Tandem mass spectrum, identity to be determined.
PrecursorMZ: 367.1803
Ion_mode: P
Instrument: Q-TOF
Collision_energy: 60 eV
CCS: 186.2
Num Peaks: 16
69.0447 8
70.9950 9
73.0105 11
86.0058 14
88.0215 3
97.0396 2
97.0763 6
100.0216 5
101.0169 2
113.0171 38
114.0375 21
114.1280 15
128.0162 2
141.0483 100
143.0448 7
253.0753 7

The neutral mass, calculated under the [M+H]+ assumption, is 367.1803 - 1.0073 = 366.1730 Da.
Of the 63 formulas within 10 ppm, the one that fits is C17H26N4O3S (+1.3 ppm, RDBE 7).
Fragment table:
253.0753 C10H13N4O2S+, loss of C7H14O
141.0483 C6H9N2S+, loss of C11H18N2O3
114.1280 C7H16N+, loss of C10H11N3O3S
113.0171 C4H5N2S+, loss of C13H22N2O3
86.0058 C3H4NS+, loss of C14H23N3O3
The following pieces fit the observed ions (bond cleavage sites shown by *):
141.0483 *Cc1csc(N(*)CC)n1
114.1280 *NC(*)(CCC)CCC
86.0058 *c1csc(*)n1
What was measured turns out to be CCCC1(CCC)NC(=O)N(Cc2csc(N(CC)C(C)=O)n2)C1=O, i.e. C17H26N4O3S.
